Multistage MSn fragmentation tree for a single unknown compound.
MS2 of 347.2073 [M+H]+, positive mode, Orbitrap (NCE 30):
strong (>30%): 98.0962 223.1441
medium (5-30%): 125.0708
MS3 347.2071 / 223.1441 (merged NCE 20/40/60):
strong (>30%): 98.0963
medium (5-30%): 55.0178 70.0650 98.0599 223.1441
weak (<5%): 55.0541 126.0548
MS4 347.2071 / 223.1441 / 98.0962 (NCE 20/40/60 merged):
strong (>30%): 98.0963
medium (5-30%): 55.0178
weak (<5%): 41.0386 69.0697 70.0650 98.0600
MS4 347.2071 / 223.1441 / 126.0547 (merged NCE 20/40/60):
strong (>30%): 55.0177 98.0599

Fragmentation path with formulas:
C18H27N4O3+, minus C6H8N2O gives C12H19N2O2+, minus C6H7NO2 gives C6H12N+
C18H27N4O3+, minus C6H8N2O gives C12H19N2O2+, minus C6H11N gives C6H8NO2+
Formula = C18H26N4O3
Smiles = Cc1ncnc(OCC2CCN(C(=O)C3CCC(=O)NC3)CC2)c1C
